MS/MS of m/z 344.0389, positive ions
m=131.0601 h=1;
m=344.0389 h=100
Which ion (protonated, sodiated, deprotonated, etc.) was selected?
[M+H]+
What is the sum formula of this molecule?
C16H14BrN3O
Predicted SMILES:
O=C(Cc1c[nH]c2ncccc12)NCc1cccc(Br)c1
Structure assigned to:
N-[(3-BROMOPHENYL)METHYL]-2-{1H-PYRROLO[2,3-B]PYRIDIN-3-YL}ACETAMIDE
MS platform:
Orbitrap ID-X
Energy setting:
NCE 20
